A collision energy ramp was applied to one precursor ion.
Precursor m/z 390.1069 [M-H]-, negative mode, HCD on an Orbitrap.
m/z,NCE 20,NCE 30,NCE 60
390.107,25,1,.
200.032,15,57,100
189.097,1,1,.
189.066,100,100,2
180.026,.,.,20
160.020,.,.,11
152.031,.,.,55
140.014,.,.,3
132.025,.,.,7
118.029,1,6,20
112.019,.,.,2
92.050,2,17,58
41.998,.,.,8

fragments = 189.066 C10H9N2O2-; 152.031 C8H4F2N-; 118.029 C7H4NO-; 92.050 C6H6N-
formula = C19H16F3N3O3
smiles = c12cc(C(=O)Nc3ccc(C(=O)NCC)cc3)oc1nc(C)cc2C(F)(F)F
